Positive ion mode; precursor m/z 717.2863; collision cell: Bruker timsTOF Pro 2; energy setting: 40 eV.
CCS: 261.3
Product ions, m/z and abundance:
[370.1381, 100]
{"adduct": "[2M+Na]+", "formula": "C17H21N3O5", "fragments": "370.1381 C17H21N3NaO5+"}
